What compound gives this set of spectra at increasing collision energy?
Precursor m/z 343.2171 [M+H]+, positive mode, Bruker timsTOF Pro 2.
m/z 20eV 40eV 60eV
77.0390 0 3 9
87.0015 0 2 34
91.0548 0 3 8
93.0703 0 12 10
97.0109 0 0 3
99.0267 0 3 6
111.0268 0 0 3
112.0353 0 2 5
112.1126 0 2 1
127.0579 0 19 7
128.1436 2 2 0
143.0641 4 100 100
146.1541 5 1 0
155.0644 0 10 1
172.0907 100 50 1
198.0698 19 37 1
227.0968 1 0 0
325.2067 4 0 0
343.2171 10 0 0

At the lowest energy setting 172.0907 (C7H14N3S+) is the base peak; at the highest, 143.0641 (C6H11N2S+) is.
Determine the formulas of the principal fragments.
198.0698 C8H12N3OS+; 172.0907 C7H14N3S+; 155.0644 C7H11N2S+; 143.0641 C6H11N2S+; 93.0703 C7H9+; 87.0015 C2H3N2S+
Proposed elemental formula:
C16H30N4O2S
Proposed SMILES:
s1c(CNC(=O)NCC(C)(C)C(O)C(C)C)nnc1C(C)(C)C
